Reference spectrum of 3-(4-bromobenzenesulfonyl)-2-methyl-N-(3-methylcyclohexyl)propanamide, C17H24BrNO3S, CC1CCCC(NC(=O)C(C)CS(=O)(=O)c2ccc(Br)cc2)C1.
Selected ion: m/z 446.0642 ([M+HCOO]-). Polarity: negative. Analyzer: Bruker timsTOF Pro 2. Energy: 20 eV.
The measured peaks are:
218.913: 100 <C6H4BrO2S->; 400.056: 73 <C17H23BrNO3S->; 218.918: 41
